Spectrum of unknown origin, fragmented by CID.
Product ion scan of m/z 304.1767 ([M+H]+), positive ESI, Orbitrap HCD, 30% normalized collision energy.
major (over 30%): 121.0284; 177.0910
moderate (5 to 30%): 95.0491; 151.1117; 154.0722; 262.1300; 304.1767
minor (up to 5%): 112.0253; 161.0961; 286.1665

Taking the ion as [M+H]+, the neutral mass is 304.1767 - 1.0073 = 303.1694 Da.
How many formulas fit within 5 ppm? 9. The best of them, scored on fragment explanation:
C15H21N5O2 -0.3 ppm, 100%
C7H23ClFN9O -1.3 ppm, 33%
C10H22ClN9 +2.5 ppm, 62%
Unlike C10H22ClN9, C15H21N5O2 can explain m/z 95.0491, namely as C6H7O+.
Best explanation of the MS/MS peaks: C15H21N5O2 (-0.3 ppm, RDBE 8).
Main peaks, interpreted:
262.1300 C12H16N5O2+, loss of propene (C3H6)
177.0910 C11H13O2+, loss of C4H9N5
151.1117 C10H15O+, loss of C5H7N5O
121.0284 C7H5O2+, loss of C8H17N5
95.0491 C6H7O+, loss of C9H15N5O
Fragmentation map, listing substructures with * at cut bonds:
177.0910 *C(=O)c1ccc(OCCCC)cc1
151.1117 *c1ccc(OCCCC)cc1
121.0284 *Oc1ccc(C(*)=O)cc1
95.0491 *Oc1ccc(*)cc1
It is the C15H21N5O2 compound drawn as CCCCOc1ccc(C(=O)Nc2nnn(CCC)n2)cc1.
